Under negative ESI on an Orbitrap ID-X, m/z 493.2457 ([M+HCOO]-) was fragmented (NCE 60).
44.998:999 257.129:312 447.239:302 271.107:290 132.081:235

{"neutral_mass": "448.2474", "formula": "C26H32N4O3", "groups": "amide; lactam; aniline nitrogen; benzene ring; piperazine", "smiles": "Cc1cccc(N2CCN(C(=O)C3CC(=O)N(c4cccc(NC(=O)C(C)C)c4)C3)CC2)c1", "name": "2-METHYL-N-(3-{4-[4-(3-METHYLPHENYL)PIPERAZINE-1-CARBONYL]-2-OXOPYRROLIDIN-1-YL}PHENYL)PROPANAMIDE"}
